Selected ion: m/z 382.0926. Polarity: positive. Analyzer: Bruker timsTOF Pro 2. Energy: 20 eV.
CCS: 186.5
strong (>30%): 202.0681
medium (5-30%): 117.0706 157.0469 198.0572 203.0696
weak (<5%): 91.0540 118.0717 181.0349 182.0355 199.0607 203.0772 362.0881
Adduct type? [M+H]+. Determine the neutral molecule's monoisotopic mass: 381.0846. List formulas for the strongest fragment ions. 362.0881 C18H17FNO4S+, 157.0469 C8H7F2O+. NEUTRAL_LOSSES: FH (hydrogen fluoride) to 362.0881. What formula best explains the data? C18H17F2NO4S. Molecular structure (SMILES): O=C(Cc1ccc(OC(F)F)cc1)NC1CS(=O)(=O)Cc2ccccc21.
